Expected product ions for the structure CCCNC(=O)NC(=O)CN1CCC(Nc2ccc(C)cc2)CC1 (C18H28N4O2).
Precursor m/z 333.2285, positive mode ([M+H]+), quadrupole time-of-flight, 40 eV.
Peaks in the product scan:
139.087=1.00[C7H11N2O+] 96.082=0.51[C6H10N+] 160.113=0.44[C11H14N+] 167.082=0.28[C8H11N2O2+] 143.082=0.18[C6H11N2O2+] 84.081=0.16[C5H10N+] 134.097=0.12[C9H12N+] 85.041=0.12[C3H5N2O+] 145.077=0.09 141.103=0.08[C7H13N2O+] 113.035=0.07[C4H5N2O2+] 124.076=0.06[C7H10NO+] 274.156=0.05[C15H20N3O2+] 101.035=0.04[C3H5N2O2+] 87.056=0.04[C3H7N2O+] 203.156=0.03[C13H19N2+]
CCS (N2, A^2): 192.1
